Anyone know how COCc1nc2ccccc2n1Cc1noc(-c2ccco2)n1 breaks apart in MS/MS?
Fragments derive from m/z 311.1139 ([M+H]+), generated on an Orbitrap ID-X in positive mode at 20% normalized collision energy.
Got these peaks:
DOMINANT (over 30%): m/z 95.012; 279.088; 311.114
INTERMEDIATE (5 to 30%): m/z 186.066
MINOR (up to 5%): m/z 81.033; 211.087; 225.066
